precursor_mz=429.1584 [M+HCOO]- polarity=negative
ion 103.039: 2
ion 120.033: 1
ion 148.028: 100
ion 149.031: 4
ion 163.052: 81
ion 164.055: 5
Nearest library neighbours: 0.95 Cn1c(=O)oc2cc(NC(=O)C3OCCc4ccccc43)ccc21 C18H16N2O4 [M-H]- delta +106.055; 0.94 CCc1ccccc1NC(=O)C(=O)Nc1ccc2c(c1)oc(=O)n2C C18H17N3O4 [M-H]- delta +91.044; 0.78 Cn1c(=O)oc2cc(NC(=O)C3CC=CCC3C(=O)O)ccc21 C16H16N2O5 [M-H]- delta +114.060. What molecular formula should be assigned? C20H21FN4O3. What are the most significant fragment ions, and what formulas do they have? 163.052 C8H7N2O2-; 148.028 C7H4N2O2-. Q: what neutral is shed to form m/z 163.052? C13H15FN2O3. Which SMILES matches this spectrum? Cn1c(=O)oc2cc(NC(=O)NCC3CCN(c4ccc(F)cc4)C3)ccc21. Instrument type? Bruker timsTOF Pro 2. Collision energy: 40 eV. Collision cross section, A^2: 209.6.
